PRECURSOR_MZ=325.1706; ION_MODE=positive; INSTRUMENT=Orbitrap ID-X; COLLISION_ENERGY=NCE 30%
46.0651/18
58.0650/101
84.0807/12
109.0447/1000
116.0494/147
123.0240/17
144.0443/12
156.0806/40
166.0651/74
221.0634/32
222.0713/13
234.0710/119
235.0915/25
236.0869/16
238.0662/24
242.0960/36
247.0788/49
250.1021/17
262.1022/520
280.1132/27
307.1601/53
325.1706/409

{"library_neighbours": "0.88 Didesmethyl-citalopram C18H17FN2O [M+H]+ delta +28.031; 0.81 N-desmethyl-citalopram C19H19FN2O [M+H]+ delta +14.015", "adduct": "[M+H]+", "formula": "C20H21FN2O", "fragments": "262.1022 C18H13FN+; 234.0710 C16H9FN+; 116.0494 C8H6N+; 109.0447 C7H6F+; 58.0650 C3H8N+", "diagnostic_ions": "109.0447 = fluorobenzyl, 58.0650 = dimethyliminium", "groups": "tertiary amine, nitrile, benzene ring, aryl fluoride", "smiles": "CN(C)CCCC1(c2ccc(F)cc2)OCc2cc(C#N)ccc21", "name": "Escitalopram"}
